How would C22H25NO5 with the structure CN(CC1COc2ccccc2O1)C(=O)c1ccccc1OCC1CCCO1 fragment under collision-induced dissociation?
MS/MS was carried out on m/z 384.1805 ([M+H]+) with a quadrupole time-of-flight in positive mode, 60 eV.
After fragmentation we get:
major: 83.050 / 95.050 / 121.029 / 123.044 / 135.045. moderate: 77.039 / 87.044 / 91.055 / 93.034 / 103.055 / 105.070 / 107.050 / 115.055 / 117.070 / 131.050 / 131.086 / 133.029 / 144.058 / 145.065 / 159.045.
